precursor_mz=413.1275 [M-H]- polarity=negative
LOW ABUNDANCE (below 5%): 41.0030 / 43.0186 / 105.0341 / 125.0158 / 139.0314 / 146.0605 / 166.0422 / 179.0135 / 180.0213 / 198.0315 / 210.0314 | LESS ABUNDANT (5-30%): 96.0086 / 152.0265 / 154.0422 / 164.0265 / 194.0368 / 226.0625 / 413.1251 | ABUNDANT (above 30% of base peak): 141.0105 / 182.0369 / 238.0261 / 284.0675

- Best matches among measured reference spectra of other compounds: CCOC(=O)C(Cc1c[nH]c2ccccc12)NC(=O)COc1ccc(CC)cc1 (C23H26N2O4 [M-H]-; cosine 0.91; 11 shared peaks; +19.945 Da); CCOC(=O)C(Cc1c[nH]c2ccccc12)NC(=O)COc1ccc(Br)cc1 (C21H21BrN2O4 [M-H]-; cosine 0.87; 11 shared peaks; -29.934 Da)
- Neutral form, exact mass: 414.1346
- Predicted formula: C22H23ClN2O4
- Note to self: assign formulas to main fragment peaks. 180.0213 C9H7ClNO-; 164.0265 C9H7ClN-; 154.0422 C8H9ClN-; 146.0605 C9H8NO-; 139.0314 C8H8Cl-; 125.0158 C7H6Cl-
- SMILES: c12ccccc1c(CC(NC(=O)COc1ccc(Cl)c(C)c1)C(=O)OCC)c[nH]2
- MS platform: Orbitrap ID-X, MSn scans merged into one pseudo-MS2
- Which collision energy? stepped or merged NCE 15/20/40/60
